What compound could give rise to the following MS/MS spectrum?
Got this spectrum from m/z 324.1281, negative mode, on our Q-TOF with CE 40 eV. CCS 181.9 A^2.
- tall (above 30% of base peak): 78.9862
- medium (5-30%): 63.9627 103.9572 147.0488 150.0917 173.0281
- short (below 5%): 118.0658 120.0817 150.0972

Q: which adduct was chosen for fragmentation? [M-H]-
Calculate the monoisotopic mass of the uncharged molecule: 325.1348
Can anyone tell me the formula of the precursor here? C16H22NO4S-
Annotate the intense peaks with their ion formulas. 173.0281 C7H9O3S-, 150.0917 C9H12NO-, 147.0488 C6H11O2S-, 103.9572 C2O3S-, 78.9862 CH3O2S-, 63.9627 O2S-
Peak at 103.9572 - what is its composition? C2O3S-
m/z 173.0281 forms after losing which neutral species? C9H13NO
So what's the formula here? C16H23NO4S
How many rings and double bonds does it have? 6
Substructures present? amide, sulfone, methoxy, benzene ring
What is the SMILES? COC(C)c1cccc(NC(=O)CS(=O)(=O)C2CCCC2)c1
